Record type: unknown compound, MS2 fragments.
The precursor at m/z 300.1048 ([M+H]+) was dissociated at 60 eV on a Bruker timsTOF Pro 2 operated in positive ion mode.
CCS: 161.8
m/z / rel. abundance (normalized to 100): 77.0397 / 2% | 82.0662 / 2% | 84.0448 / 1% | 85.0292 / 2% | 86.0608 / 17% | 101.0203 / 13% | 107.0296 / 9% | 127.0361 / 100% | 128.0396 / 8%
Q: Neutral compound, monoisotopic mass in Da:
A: 299.0969
Q: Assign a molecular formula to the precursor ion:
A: C14H16F2NO4+
Q: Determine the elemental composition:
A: C14H15F2NO4
Q: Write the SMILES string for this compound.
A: O=C(O)CC1CN(C(=O)Cc2cc(F)ccc2F)CCO1
